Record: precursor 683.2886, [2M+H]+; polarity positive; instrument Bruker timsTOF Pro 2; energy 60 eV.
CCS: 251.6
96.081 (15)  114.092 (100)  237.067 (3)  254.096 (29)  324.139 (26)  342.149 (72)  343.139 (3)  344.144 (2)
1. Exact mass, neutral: 341.1409
2. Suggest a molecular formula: C15H23N3O4S
3. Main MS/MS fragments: 114.092 C6H12NO+, 96.081 C6H10N+
4. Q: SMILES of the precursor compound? Cc1cc(S(N)(=O)=O)cc(NC(=O)CN2CCC(O)CC2)c1C
